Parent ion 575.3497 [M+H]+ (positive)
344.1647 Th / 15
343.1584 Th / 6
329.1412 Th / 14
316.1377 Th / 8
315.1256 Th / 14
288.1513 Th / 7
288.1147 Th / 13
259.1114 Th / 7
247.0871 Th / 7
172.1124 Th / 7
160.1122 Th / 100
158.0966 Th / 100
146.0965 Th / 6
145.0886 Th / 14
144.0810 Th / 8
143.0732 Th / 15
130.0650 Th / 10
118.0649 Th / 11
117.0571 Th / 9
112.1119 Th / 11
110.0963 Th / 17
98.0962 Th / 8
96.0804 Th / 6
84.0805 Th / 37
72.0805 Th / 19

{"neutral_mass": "574.3420", "formula": "C36H42N6O", "fragments": "160.1122 C11H14N+, 158.0966 C11H12N+, 110.0963 C7H12N+, 84.0805 C5H10N+, 72.0805 C4H10N+", "class": "Benzenoids > Benzene and substituted derivatives > Biphenyls and derivatives", "smiles": "Cc1cn(CCN2CCN(c3ccccc3-c3cc(C#N)cc(C(=O)NCCCN4CCCC4)c3)CC2)c2ccccc12", "instrument": "Orbitrap ID-X", "collision_energy": "60% (normalized)"}
